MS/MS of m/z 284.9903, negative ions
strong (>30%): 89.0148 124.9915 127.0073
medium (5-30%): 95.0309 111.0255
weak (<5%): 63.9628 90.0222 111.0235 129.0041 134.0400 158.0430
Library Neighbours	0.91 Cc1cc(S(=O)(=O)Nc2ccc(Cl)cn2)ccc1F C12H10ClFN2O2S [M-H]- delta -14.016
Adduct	[M-H]-
Neutral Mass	285.9979
Formula	C11H8ClFN2O2S
Smiles	O=S(=O)(Nc1ccc(Cl)cn1)c1ccc(F)cc1
Name	N-(5-chloropyridin-2-yl)-4-fluorobenzene-1-sulfonamide
Instrument	Bruker timsTOF Pro 2
Collision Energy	60 eV
Ccs	156.6
